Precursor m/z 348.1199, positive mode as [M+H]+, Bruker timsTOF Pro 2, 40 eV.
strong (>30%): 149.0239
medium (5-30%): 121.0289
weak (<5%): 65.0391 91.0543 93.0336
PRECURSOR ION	C16H18N3O6+
FORMULA	C16H17N3O6
SMILES	COCc1nc(C2COCCN2C(=O)c2cccc(C(=O)O)c2)no1
